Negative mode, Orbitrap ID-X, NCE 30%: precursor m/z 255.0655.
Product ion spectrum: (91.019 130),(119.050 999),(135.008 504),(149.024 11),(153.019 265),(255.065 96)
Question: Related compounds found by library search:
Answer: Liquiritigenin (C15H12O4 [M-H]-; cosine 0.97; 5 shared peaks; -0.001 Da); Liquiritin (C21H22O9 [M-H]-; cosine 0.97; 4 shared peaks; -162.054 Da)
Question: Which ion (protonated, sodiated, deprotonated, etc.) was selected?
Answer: [M-H]-
Question: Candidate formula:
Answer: C15H12O4
Question: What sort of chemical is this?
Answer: Chalcones and dihydrochalcones
Question: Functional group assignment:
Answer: ketone; phenol; benzene ring
Question: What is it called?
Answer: isoliquiritigenin
Question: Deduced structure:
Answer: c1cc(C=CC(=O)c2ccc(O)cc2O)ccc1O
Question: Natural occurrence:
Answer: Glycyrrhiza uralensis, Glycyrrhiza glabra, Glycyrrhiza inflata, among others
